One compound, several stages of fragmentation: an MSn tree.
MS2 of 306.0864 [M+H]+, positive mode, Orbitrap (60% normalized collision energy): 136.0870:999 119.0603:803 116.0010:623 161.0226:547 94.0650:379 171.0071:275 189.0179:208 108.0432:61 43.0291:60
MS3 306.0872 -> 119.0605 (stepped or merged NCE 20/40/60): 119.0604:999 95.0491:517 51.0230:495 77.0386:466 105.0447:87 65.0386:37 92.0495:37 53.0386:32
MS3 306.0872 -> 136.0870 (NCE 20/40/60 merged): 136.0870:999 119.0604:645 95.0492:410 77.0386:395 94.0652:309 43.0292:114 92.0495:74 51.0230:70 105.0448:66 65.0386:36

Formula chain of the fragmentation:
C12H13ClN7O+ -(C5H6ClN5O)-> C7H7N2+
C12H13ClN7O+ -(C5H3ClN4O)-> C7H10N3+
1. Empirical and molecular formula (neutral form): C12H12ClN7O
2. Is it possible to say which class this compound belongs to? Pyrazines
3. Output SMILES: NC(=NC(=O)c1nc(Cl)c(N)nc1N)Nc1ccccc1
